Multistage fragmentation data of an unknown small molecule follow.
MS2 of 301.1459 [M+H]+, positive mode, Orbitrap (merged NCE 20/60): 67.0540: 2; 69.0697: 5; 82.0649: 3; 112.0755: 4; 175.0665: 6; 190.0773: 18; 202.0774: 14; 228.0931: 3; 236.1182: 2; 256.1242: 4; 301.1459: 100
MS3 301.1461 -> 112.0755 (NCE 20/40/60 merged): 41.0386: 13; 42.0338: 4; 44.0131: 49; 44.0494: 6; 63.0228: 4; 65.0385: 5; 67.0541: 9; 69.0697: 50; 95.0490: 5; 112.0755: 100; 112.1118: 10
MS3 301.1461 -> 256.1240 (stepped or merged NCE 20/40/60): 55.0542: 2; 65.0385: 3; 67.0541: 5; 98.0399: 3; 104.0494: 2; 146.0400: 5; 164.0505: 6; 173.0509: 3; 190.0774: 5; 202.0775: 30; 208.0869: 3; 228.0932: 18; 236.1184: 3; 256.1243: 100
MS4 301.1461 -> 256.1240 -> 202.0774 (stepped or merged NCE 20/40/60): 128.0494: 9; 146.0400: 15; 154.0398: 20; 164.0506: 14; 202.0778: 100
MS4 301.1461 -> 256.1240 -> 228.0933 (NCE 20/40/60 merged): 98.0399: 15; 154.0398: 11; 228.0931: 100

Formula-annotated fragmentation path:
C16H18FN4O+ -(C10H8FN3)-> C6H10NO+
C16H18FN4O+ -(CH3NO)-> C15H15FN3+ -(C4H6)-> C11H9FN3+
C16H18FN4O+ -(CH3NO)-> C15H15FN3+ -(C2H4)-> C13H11FN3+
FORMULA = C16H17FN4O
SMILES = O=C(Nc1ncnc(-c2ccccc2)c1F)C1CCNCC1
